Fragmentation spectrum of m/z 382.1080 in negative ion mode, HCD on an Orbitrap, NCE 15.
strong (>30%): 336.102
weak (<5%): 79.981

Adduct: [M+HCOO]-
Candidate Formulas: C15H19N3O4S (+0.5 ppm), C18H16ClN5 (+1.1 ppm), C10H22F3N3O2S2 (-2.2 ppm), C9H20N7O3PS (+3.6 ppm), C8H22ClFN5O4P (+4.7 ppm); 38 CHNOPSFCl formulas within 5 ppm
Formula: C15H19N3O4S
Precursor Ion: C16H20N3O6S-
Rdbe: 8
Smiles: NS(=O)(=O)C1CCN(C(=O)c2ccc(C(=O)NC3CC3)cc2)C1
